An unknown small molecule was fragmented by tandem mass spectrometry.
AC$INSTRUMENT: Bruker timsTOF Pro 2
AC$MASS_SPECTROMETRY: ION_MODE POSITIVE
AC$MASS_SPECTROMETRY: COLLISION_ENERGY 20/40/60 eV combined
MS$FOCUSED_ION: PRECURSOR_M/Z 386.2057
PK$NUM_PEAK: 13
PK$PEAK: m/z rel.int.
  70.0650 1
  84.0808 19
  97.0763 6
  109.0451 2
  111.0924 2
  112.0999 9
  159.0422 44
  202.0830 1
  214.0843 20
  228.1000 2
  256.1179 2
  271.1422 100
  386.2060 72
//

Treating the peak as [M+H]+ leaves a neutral of 386.2057 - 1.0073 = 385.1984 Da.
formula_candidates=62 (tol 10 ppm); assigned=C19H26F3N3O2; error=+1.8 ppm; rdbe=7
Interpretation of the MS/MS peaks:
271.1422 C14H18F3N2+, loss of C5H9NO2
214.0843 C11H11F3N+, loss of C8H16N2O2
159.0422 C8H6F3+, loss of C11H21N3O2
112.0999 C6H12N2+, loss of C13H15F3NO2
97.0763 C5H9N2+, loss of C14H18F3NO2
84.0808 C5H10N+, loss of C14H17F3N2O2
Fragment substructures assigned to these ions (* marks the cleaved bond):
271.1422 *C(C)N1CCN(Cc2cccc(C(F)(F)F)c2)CC1
159.0422 *Cc1cccc(C(F)(F)F)c1
112.0999 *C(C)N1CCN(*)CC1
97.0763 *CN1CCN(*)CC1
Compound: CC(C(=O)N1CCOCC1)N1CCN(Cc2cccc(C(F)(F)F)c2)CC1; Formula: C19H26F3N3O2
